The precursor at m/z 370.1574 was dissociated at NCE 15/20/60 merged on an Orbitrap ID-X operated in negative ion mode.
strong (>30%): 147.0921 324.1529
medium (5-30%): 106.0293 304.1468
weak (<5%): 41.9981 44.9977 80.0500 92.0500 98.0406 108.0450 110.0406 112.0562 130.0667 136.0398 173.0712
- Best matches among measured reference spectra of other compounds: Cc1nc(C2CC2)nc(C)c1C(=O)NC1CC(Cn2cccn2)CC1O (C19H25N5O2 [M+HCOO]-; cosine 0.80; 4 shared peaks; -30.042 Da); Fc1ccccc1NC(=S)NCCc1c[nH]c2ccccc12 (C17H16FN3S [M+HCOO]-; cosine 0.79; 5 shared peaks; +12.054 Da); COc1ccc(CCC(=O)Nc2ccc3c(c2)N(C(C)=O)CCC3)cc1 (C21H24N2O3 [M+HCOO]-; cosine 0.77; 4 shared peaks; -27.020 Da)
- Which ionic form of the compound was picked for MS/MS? [M+HCOO]-
- Anyone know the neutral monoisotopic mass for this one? 325.1602
- Formula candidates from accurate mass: C19H20FN3O (+0.5 ppm), C11H21F6N3O (+1.0 ppm), C16H21F2N3O2 (-3.0 ppm), C22H19N3 (+4.0 ppm); 14 CHNOPSFCl formulas within 5 ppm
- Proposed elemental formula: C16H21F2N3O2
- Assigned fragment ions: 324.1529 C16H20F2N3O2-, 304.1468 C16H19FN3O2-, 147.0921 C9H11N2-, 136.0398 C7H6NO2-, 108.0450 C6H6NO-
- Compound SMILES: c1(NC(=O)N2CCC(F)(F)C(CO)C2)cnc2c(c1)CCCC2
